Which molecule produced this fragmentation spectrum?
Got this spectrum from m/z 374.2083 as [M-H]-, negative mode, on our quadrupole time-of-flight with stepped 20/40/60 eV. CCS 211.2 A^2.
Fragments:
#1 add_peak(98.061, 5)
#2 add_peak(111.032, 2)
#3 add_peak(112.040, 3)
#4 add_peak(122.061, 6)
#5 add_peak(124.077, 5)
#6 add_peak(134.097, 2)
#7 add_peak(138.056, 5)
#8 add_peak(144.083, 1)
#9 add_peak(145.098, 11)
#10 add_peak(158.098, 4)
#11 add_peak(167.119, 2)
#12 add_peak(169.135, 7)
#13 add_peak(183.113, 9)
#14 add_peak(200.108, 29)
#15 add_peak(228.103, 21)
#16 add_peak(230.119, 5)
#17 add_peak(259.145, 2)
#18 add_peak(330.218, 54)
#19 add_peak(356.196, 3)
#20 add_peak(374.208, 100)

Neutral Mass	375.2158
Fragments	330.218 C19H28N3O2-; 230.119 C14H16NO2-; 228.103 C14H14NO2-; 200.108 C13H14NO-; 183.113 C9H15N2O2-; 169.135 C9H17N2O-; 145.098 C6H13N2O2-; 122.061 C7H8NO-
Neutral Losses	CO2 (carbon dioxide) to 330.218
Formula	C20H29N3O4
Groups	carboxylic acid, amide, lactam, tertiary amine, benzene ring
Smiles	Cc1cc(C)c(N2CC(C(=O)N(CCN(C)C)CC(=O)O)CC2=O)c(C)c1
Name	2-{N-[2-(dimethylamino)ethyl]-1-[5-oxo-1-(2,4,6-trimethylphenyl)pyrrolidin-3-yl]formamido}acetic acid
